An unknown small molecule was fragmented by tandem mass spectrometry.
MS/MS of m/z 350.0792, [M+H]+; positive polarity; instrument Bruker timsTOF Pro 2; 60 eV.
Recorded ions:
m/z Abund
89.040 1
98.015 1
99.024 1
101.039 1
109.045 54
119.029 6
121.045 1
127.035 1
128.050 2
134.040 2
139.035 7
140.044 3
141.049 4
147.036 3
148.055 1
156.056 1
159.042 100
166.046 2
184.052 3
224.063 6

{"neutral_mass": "349.0708", "precursor_ion": "C13H15F3N3O3S+", "fragments": "159.042 C8H6F3+; 139.035 C8H5F2+; 119.029 C8H4F+; 109.045 C7H6F+", "formula": "C13H14F3N3O3S", "rdbe": "7", "groups": "phenol, benzene ring, trifluoromethyl", "smiles": "CCCn1c(O)nnc1S(=O)(=O)Cc1cccc(C(F)(F)F)c1"}
